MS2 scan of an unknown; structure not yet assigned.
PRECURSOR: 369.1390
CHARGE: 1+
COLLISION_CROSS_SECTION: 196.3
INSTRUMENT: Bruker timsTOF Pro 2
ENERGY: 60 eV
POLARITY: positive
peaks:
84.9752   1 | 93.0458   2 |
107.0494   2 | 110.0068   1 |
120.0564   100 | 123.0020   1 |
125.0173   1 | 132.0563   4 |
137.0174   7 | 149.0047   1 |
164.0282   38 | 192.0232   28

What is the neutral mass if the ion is [M+H]+? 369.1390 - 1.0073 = 368.1317 Da.
102 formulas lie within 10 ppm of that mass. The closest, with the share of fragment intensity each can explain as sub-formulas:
C16H21FN4O3S -0.3 ppm, 100%
C17H25N2O3PS -1.7 ppm, 100%
C19H20N4O2S +2.8 ppm, 100%
Fragment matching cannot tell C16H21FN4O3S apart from C19H20N4O2S; the correct formula is C19H20N4O2S (+2.8 ppm, RDBE 12).
How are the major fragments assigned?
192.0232 C8H6N3OS+, loss of C11H15NO
164.0282 C7H6N3S+, loss of C12H15NO2
137.0174 C6H5N2S+, loss of C13H16N2O2
Substructures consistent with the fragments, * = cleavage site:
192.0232 *C(=O)c1csc(-c2cnn(C)c2)n1
164.0282 *c1csc(-c2cnn(C)c2)n1
Formula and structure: C19H20N4O2S; Cn1cc(-c2nc(C(=O)N3CCC(c4ccc(O)cc4)CC3)cs2)cn1
